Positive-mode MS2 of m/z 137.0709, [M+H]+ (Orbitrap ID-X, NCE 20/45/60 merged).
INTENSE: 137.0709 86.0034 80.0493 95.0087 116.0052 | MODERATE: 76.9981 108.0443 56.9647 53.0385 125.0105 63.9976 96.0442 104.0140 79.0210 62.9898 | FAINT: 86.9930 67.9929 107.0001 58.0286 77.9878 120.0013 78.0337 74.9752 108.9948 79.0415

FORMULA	C7H8N2O
PRECURSOR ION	C7H9N2O+
CLASS	Pyridinecarboxylic acids and derivatives
NAME	N-Methylnicotinamide
SMILES	CNC(=O)c1cccnc1
